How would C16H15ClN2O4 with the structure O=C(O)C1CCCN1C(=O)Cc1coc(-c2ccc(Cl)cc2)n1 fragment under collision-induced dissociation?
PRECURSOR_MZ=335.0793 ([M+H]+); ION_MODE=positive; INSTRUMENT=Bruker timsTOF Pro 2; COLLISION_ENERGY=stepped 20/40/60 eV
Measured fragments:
70.066 23; 102.047 19; 116.072 30; 137.016 81; 164.027 23; 192.022 14; 289.075 56; 335.080 100
